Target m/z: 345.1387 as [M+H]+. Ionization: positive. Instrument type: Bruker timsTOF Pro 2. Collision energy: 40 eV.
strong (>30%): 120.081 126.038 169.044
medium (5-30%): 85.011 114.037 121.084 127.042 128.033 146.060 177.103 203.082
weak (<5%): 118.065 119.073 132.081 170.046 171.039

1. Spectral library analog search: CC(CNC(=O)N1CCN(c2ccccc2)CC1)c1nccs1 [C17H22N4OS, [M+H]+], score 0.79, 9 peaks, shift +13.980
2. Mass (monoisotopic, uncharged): 344.1307
3. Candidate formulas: C17H17F5N2 (+0.7 ppm), C17H20N4O2S (+2.1 ppm), C14H19ClF2N6 (-3.9 ppm), C14H18F2N4O4 (+5.3 ppm), C13H24Cl2F2N4 (-9.3 ppm); 74 CHNOPSFCl formulas within 10 ppm
4. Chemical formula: C17H20N4O2S
5. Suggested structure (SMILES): C(=O)(NCC(=O)N1CCc2ccccc21)NCc1sc(C)nc1C
